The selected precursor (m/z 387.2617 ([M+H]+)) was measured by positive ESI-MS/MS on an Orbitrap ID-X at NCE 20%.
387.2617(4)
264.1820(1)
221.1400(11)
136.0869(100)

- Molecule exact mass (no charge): 386.2543
- What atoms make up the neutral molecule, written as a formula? C19H30N8O
- Structure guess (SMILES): O=C(NC1CCCN(c2cc(C)nn2C)C1)N(C)Cc1cnc(N(C)C)nc1
